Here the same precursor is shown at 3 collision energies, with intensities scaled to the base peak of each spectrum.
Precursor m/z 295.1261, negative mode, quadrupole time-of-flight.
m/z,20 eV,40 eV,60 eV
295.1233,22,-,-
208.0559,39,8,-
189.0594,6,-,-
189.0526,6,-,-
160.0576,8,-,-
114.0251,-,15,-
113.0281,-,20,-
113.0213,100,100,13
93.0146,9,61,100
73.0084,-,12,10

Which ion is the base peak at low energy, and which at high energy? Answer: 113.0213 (C6H3F2-) and 93.0146 (C6H2F-), respectively.
What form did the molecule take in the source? [M-H]-. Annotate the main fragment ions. 113.0213 C6H3F2-; 93.0146 C6H2F-; 73.0084 C6H-. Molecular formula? C15H18F2N2O2. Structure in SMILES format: O=C(NC(c1cc(F)ccc1F)C1CC1)N1CCOCC1.
